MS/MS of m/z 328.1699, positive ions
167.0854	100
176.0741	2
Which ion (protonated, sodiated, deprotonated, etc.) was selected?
[M+H]+
Formula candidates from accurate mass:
C15H23ClFN5 (+0.1 ppm), C23H21NO (+0.9 ppm), C20H22FNO2 (-2.5 ppm), C11H24F2N5O2P (-2.9 ppm); 18 CHNOPSFCl formulas within 5 ppm
Which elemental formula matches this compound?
C23H21NO
Report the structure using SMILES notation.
O=C(NC(c1ccccc1)c1ccccc1)C1CC1c1ccccc1
Instrument:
Orbitrap ID-X
Which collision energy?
30% (normalized)
